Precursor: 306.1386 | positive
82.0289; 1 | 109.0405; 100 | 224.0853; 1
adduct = [M+H]+
neutral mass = 305.1310
formula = C14H19N5OS
groups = amide; pyrazole; thiazole
smiles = Cc1csc(N2CCCN(C(=O)c3cnn(C)c3)CC2)n1
instrument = Bruker timsTOF Pro 2
collision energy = 40 eV
ccs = 165.1
